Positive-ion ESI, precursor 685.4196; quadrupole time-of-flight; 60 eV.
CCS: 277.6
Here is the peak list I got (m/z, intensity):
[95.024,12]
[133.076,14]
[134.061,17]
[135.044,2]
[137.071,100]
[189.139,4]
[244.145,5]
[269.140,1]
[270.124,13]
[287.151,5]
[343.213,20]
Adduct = [2M+H]+
Precursor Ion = C38H53N8O4+
Fragments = 343.213 C19H27N4O2+, 287.151 C15H19N4O2+, 270.124 C15H16N3O2+, 244.145 C14H18N3O+, 137.071 C7H9N2O+, 134.061 C8H8NO+, 133.076 C8H9N2+, 95.024 C4H3N2O+
Formula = C19H26N4O2
Smiles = CCC(C)NC(=O)c1ccc(NC(=O)c2ccn(C(C)C)n2)c(C)c1
